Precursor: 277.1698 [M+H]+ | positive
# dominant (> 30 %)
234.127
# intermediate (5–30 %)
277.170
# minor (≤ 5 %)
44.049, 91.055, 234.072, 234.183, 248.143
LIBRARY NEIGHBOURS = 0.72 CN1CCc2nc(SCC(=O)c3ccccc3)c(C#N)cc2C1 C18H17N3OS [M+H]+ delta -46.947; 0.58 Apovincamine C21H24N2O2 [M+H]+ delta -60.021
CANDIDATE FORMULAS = C11H21F5N2 (+0.1 ppm), C19H20N2 (-0.5 ppm), C16H21FN2O (-4.6 ppm); 6 CHNOPSFCl formulas within 5 ppm
FORMULA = C19H20N2
NAME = Mebhydrolin
SMILES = CN1CCc2c(c3ccccc3n2Cc2ccccc2)C1
INSTRUMENT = Orbitrap ID-X
COLLISION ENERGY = NCE 15%
